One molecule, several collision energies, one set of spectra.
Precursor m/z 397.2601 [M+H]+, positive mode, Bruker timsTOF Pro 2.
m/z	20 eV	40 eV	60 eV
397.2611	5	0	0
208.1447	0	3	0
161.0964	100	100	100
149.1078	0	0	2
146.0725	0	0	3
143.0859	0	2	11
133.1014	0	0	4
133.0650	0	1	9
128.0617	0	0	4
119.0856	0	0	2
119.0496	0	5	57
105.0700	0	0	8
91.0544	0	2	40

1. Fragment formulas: 161.0964 C11H13O+; 143.0859 C11H11+; 119.0496 C8H7O+; 91.0544 C7H7+
2. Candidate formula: C23H32N4O2
3. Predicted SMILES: Cn1nc(C)c(C2C(CNCc3ccc4c(c3)CC(C)(C)O4)CC(=O)N2C)c1C
